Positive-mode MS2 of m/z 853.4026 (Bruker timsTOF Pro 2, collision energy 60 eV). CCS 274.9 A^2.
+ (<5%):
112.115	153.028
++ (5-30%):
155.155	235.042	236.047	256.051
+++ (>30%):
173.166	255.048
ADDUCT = [2M+H]+
FORMULA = C19H25F3N6O2
GROUPS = alcohol, tertiary amine, urea, pyridine, piperazine, pyrazole, trifluoromethyl
SMILES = CC1CN(CC(C)(C)O)CCN1C(=O)Nc1ccn(-c2ncccc2C(F)(F)F)n1
